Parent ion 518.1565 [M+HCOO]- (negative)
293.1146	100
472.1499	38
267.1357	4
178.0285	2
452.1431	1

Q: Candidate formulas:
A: C18H27N5O8S (+0.6 ppm), C22H19F4N7O (-0.9 ppm), C16H29F2N5O5S2 (+1.0 ppm), C17H25F2N9OS2 (-1.8 ppm); 138 CHNOPSFCl formulas within 5 ppm
Q: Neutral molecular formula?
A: C22H19F4N7O
Q: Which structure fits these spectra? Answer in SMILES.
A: CC(C)n1nc(-c2ccc(NC(=O)Nc3cc(C(F)(F)F)ccc3F)cc2)c2c(N)ncnc21
Q: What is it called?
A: AD80
Q: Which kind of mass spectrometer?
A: Orbitrap ID-X
Q: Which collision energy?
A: NCE 15%
